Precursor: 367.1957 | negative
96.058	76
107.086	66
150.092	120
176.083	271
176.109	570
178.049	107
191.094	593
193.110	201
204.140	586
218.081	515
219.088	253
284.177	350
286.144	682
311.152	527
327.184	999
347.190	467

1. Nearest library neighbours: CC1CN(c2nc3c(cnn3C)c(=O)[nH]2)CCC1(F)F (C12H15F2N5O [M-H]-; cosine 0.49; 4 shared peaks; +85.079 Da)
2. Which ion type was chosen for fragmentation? [M-H]-
3. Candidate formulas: C18H26F2N4O2 (+1.6 ppm), C17H30F2O6 (+5.2 ppm), C16H25F5N4 (+8.3 ppm); 49 CHNOPSFCl formulas within 10 ppm
4. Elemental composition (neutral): C18H26F2N4O2
5. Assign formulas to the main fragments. 347.190 C18H24FN4O2-, 327.184 C18H23N4O2-, 311.152 C17H19N4O2-, 219.088 C10H11N4O2-, 204.140 C13H18NO-, 191.094 C9H11N4O-, 176.109 C11H14NO-, 176.083 C9H10N3O-
6. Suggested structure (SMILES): CC1CC(NC(=O)C2CC(F)(F)CCC2(C)C)C(=O)N1c1cnn(C)c1
7. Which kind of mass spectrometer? Bruker timsTOF Pro 2
8. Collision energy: 40 eV
9. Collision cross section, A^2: 191.8
